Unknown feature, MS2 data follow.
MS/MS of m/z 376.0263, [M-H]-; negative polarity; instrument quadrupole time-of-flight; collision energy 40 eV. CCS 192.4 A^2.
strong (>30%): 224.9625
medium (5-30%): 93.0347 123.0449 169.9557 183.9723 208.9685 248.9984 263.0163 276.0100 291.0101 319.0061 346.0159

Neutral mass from [M-H]-: 376.0263 + 1.0073 = 377.0336 Da.
We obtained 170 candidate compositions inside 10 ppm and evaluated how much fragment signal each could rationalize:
C14H16ClNO7S -0.1 ppm, 100%
C13H16NO8PS +0.4 ppm, 100%
C17H13Cl2N3O3 +0.5 ppm, 100%
C16H13ClN3O4P +0.9 ppm, 100%
C11H10F3N7OS2 -1.2 ppm, 100%
Candidate C17H13Cl2N3O3 preferred (+0.5 ppm, RDBE 12); candidates such as C14H16ClNO7S achieve the same coverage only with more heteroatom kinds.
Fragment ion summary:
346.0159 C16H10Cl2N3O2-, loss of formaldehyde (CH2O)
319.0061 C15H9Cl2N2O2-, loss of C2H3NO
276.0100 C13H8Cl2N3-, loss of C4H4O3
208.9685 C9H3Cl2N2-, loss of C8H9NO3
93.0347 C6H5O-, loss of C11H7Cl2N3O2
The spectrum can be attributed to N-[1-(2,4-dichlorophenyl)-1H-pyrazol-4-yl]-4H,6H,7H-furo[3,4-c]pyran-1-carboxamide, C17H13Cl2N3O3, O=C(Nc1cnn(-c2ccc(Cl)cc2Cl)c1)c1occ2c1CCOC2.
